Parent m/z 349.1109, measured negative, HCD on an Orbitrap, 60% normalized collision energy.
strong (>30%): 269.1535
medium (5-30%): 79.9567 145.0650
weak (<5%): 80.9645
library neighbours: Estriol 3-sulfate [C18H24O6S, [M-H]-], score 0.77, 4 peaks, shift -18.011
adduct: [M-H]-
neutral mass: 350.1188
candidate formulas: C13H23ClN4O3S (+0.7 ppm), C18H22O5S (-1.8 ppm), C8H24Cl2N8OS (+3.1 ppm), C13H25F3O3S2 (-4.4 ppm), C14H15F5N4O (+4.5 ppm); 45 CHNOPSFCl formulas within 5 ppm
formula: C18H22O5S
fragments: 269.1535 C18H21O2-, 80.9645 HO3S-
class: Lipids and lipid-like molecules > Steroids and steroid derivatives > Sulfated steroids
np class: Terpenoids; Steroids; Estrane steroids
smiles: C1Cc2cc(OS(=O)(=O)O)ccc2C2CCC3(C)C(=O)CCC3C12
name: Estrone sulfate
